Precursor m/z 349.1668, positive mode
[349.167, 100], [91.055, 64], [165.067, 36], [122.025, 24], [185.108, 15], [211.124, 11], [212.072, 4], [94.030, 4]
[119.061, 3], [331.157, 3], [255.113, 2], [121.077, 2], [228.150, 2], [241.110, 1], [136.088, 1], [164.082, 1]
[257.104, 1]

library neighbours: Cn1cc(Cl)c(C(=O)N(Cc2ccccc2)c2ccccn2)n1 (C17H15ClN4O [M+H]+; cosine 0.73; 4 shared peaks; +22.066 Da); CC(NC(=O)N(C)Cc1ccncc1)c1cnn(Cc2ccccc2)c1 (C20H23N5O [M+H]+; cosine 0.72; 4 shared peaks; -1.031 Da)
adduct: [M+H]+
formula: C20H20N4O2
rdbe: 13
smiles: O=C(NCCN(Cc1ccccc1)c1ccccn1)c1ccc(O)nc1
instrument: Bruker timsTOF Pro 2
collision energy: stepped 20/40/60 eV
ccs: 186.9
